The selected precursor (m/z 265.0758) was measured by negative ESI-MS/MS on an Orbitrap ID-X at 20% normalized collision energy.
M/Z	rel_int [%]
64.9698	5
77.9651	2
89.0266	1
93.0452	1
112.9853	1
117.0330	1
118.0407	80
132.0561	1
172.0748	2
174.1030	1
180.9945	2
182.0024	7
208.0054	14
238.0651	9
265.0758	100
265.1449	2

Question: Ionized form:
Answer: [M-H]-
Question: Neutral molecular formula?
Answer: C11H14N4O2S
Question: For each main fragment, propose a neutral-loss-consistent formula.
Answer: 238.0651 C10H12N3O2S-; 208.0054 C7H4N4O2S-; 182.0024 C6H4N3O2S-; 118.0407 C6H4N3-; 64.9698 HO2S-
Question: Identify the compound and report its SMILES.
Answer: CCC1CC1NS(=O)(=O)c1cnn2ncccc12
